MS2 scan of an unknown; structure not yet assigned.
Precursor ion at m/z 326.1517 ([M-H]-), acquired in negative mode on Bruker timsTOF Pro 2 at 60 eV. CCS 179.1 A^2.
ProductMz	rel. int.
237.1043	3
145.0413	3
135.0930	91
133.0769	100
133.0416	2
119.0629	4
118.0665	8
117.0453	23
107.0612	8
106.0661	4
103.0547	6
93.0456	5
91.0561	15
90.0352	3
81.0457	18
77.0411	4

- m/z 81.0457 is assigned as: C4H5N2-
- Which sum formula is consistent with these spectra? C18H21N3O3
- Structure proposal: CC1CCn2ncc(C(=O)NC(Cc3ccccc3)C(=O)O)c2C1
- State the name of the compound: (2R)-2-({5-methyl-4H,5H,6H,7H-pyrazolo[1,5-a]pyridin-3-yl}formamido)-3-phenylpropanoic acid
